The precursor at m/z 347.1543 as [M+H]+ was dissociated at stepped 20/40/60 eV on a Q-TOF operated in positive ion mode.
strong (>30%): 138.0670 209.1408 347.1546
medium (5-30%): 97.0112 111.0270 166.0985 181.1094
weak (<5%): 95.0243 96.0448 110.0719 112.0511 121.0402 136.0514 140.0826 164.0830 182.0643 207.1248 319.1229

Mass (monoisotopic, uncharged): 346.1463. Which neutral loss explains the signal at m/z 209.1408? C7H6OS. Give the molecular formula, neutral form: C17H22N4O2S. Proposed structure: CCOc1ccnc(N2CCN(C(=O)CCc3ccsc3)CC2)n1. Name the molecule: 1-[4-(4-ethoxypyrimidin-2-yl)piperazin-1-yl]-3-(thiophen-3-yl)propan-1-one.
